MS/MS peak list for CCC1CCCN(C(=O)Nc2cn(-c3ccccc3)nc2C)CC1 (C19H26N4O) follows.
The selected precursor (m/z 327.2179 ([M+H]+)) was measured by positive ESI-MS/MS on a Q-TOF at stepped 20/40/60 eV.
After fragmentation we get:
104.0503   3.3 "C7H6N+"
128.0507   3.0 "C9H6N+"
128.1442   15.0 "C8H18N+"
130.0660   9.3
131.0625   5.5
145.0770   3.3 "C9H9N2+"
154.1238   3.4 "C9H16NO+"
157.0767   14.6 "C10H9N2+"
158.0841   6.0 "C10H10N2+"
172.0880   4.4 "C10H10N3+"
200.0826   100.0 "C11H10N3O+"
327.2188   78.8 "C19H27N4O+"
CCS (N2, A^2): 190.1
